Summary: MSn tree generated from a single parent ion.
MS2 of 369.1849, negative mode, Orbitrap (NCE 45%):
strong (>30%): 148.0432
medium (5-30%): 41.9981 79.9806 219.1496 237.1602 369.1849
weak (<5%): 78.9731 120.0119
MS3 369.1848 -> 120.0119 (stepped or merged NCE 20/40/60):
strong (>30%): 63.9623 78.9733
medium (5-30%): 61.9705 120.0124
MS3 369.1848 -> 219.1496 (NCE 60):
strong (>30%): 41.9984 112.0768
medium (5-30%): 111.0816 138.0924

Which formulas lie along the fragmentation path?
C18H29N2O4S- -(C15H23NO2)-> C3H6NO2S-
C18H29N2O4S- -(C5H10O3S)-> C13H19N2O-
1. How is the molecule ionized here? [M-H]-
2. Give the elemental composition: C18H30N2O4S
3. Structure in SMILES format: O=C(NC1CCC(C(=O)NS(=O)(=O)CC2CCC2)CC1)C1CCCC1
